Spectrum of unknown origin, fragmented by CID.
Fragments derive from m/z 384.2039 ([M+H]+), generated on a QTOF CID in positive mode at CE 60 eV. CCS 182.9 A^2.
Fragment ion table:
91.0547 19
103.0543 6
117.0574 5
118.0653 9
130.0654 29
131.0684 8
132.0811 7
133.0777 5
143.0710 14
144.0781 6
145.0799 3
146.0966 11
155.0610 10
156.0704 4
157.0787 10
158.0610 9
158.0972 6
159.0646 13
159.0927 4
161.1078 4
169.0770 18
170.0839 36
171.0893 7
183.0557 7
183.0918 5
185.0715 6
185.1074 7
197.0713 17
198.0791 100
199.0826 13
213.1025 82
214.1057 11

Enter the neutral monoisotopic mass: 383.1957. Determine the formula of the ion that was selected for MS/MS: C20H26N5O3+. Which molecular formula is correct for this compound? C20H25N5O3. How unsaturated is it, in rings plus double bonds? 11. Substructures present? amide, methoxy, benzene ring, pyrazole. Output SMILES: CCc1c(C(=O)N(C)Cc2nc(CCOC)no2)cnn1-c1ccccc1C.
